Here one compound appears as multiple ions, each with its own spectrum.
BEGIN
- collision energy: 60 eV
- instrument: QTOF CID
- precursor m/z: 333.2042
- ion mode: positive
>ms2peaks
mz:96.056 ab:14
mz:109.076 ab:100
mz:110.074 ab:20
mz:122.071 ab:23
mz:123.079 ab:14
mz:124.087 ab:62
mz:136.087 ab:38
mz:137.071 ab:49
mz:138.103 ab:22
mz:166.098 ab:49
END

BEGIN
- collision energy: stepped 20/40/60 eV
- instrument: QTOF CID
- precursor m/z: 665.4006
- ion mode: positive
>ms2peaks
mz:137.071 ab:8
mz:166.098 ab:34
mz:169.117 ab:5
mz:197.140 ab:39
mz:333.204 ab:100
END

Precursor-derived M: 332.1969 from 333.2042 as [M+H]+; 332.1967 from 665.4006 as [2M+H]+.
FORMULA: C16H24N6O2
FRAGMENTS: from the [M+H]+ precursor, 166.098 C8H12N3O+; 137.071 C7H9N2O+; 136.087 C7H10N3+; 124.087 C6H10N3+; 109.076 C6H9N2+
SMILES: Cc1cc(CC(=O)N(C)CC2OCCC2c2nc(C)n[nH]2)n(C)n1
